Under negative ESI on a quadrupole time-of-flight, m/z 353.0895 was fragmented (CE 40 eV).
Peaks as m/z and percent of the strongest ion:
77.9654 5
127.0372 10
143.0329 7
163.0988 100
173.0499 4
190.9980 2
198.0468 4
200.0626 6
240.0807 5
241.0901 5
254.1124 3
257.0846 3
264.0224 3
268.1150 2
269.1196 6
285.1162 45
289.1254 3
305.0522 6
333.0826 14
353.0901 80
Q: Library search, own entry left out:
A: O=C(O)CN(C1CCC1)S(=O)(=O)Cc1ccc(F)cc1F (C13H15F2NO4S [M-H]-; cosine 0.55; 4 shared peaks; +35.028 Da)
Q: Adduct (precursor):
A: [M-H]-
Q: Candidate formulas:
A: C10H14N10O3S (-0.9 ppm), C15H16F2N4O2S (+1.6 ppm), C7H15ClF4N8O2 (+7.1 ppm), C15H24Cl2O5 (-9.3 ppm); 117 CHNOPSFCl formulas within 10 ppm
Q: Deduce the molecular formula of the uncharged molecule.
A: C15H16F2N4O2S
Q: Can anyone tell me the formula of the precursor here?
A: C15H15F2N4O2S-
Q: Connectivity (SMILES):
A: O=S(=O)(Nc1cncc(N2CCCC2)n1)c1cc(F)c(C)cc1F
Q: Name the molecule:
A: 2,5-difluoro-4-methyl-N-[6-(pyrrolidin-1-yl)pyrazin-2-yl]benzene-1-sulfonamide
